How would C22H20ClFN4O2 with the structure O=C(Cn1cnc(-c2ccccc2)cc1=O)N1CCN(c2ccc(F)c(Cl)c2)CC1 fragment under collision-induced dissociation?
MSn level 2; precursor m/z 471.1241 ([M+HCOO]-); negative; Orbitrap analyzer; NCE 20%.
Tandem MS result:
(44.9976, 100)
(185.0710, 12)
(425.1175, 27) <C22H19ClFN4O2->
